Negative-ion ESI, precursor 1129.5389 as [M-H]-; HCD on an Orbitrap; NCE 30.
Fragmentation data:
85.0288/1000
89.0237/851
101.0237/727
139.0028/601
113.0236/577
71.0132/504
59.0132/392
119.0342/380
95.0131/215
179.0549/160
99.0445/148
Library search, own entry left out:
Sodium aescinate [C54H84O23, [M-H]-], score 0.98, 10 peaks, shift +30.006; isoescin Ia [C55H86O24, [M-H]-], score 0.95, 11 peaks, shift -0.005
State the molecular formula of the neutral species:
C55H86O24
Fragmentation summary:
101.0237 C4H5O3-, 89.0237 C3H5O3-, 85.0288 C4H5O2-
Chemical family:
Prenol lipids / Terpene glycosides
Annotated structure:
CC=C(C)C(=O)OC1C(OC(C)=O)C2(CO)C(O)CC3(C)C(=CCC4C5(C)CCC(OC6OC(C(=O)O)C(OC7OC(CO)C(O)C(O)C7O)C(O)C6OC6OC(CO)C(O)C(O)C6O)C(C)(CO)C5CCC43C)C2CC1(C)C
What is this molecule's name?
beta-Escin
In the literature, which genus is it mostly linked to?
Aesculus
